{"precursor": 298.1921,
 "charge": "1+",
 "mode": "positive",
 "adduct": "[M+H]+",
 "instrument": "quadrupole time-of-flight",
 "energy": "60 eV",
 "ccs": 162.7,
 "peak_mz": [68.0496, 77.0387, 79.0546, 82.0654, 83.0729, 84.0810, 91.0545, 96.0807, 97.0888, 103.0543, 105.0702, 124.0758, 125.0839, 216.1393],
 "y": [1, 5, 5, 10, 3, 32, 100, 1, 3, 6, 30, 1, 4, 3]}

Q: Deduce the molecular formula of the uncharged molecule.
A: C18H23N3O
Q: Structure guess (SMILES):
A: Cc1nccn1CC1CCCN1C(=O)CCc1ccccc1
Q: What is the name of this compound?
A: 1-{2-[(2-methyl-1H-imidazol-1-yl)methyl]pyrrolidin-1-yl}-3-phenylpropan-1-one
